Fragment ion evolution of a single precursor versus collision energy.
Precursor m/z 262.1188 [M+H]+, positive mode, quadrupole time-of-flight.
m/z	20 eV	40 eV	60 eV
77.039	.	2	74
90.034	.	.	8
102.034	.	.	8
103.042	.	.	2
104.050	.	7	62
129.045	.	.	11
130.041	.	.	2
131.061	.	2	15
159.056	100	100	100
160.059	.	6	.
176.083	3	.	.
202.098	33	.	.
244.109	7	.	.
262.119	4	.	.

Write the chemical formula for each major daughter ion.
202.098 C11H12N3O+; 159.056 C9H7N2O+; 131.061 C8H7N2+; 129.045 C8H5N2+; 77.039 C6H5+
Neutral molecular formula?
C13H15N3O3
Which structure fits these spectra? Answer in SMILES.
CC(CC(=O)O)NC(=O)c1nn(C)c2ccccc12
